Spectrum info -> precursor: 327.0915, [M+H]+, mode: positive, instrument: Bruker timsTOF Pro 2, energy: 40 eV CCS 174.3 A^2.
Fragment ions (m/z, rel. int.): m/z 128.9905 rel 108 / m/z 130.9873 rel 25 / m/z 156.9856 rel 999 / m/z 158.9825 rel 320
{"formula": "C15H16ClFN2O3", "groups": "lactone, amide, tertiary amine, benzene ring, piperazine, aryl fluoride, aryl chloride", "smiles": "O=C1OCCC1N1CCN(C(=O)c2ccc(F)cc2Cl)CC1"}
